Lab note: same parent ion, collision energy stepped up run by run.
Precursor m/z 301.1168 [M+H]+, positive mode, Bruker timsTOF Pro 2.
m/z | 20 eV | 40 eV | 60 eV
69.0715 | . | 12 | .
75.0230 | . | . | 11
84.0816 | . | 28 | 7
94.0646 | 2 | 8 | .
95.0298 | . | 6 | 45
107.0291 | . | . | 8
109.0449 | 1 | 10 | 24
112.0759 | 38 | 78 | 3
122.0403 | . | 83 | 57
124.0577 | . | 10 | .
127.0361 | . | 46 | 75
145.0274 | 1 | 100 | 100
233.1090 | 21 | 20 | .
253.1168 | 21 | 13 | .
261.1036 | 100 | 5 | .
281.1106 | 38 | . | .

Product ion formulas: 281.1106 C14H15F2N2O2+, 261.1036 C14H14FN2O2+, 233.1090 C13H14FN2O+, 112.0759 C6H10NO+, 109.0449 C7H6F+, 84.0816 C5H10N+, 75.0230 C6H3+, 69.0715 C5H9+
Formula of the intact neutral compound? C14H15F3N2O2
Structure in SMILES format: NC(=O)C1CCCN(C(=O)C(F)(F)c2ccc(F)cc2)C1
